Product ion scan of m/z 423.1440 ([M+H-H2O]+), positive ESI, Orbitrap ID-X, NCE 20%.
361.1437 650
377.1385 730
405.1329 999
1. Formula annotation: C24H24O8
2. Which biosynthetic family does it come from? Polyketides / Aromatic polyketides
3. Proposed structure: CC=C(C)c1cc(OC)c(C)c2c1Oc1c(CO)c(O)cc(C(C)=CC(=O)O)c1C(=O)O2
4. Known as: Auranticin A
